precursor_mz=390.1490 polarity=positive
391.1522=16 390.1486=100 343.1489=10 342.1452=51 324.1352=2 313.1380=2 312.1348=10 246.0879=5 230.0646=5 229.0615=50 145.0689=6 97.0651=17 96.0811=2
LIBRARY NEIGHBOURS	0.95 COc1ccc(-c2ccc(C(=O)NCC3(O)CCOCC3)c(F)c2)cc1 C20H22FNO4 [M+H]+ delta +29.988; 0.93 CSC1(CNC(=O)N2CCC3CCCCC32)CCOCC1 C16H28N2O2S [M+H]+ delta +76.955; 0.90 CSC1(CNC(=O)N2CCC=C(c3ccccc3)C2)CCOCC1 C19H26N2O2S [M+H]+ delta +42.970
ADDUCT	[M+H]+
NEUTRAL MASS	389.1409
FORMULA	C19H23N3O4S
FRAGMENTS	342.1452 C18H20N3O4+; 229.0615 C12H9N2O3+; 97.0651 C6H9O+
NEUTRAL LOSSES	CH4S (methanethiol) to 342.1452
NAME	5-methyl-1-[4-({[4-(methylsulfanyl)oxan-4-yl]methyl}carbamoyl)phenyl]-1H-pyrazole-4-carboxylic acid
SMILES	c1(C(=O)O)cnn(-c2ccc(C(=O)NCC3(SC)CCOCC3)cc2)c1C
INSTRUMENT	Bruker timsTOF Pro 2
COLLISION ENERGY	20 eV
CCS	207.8
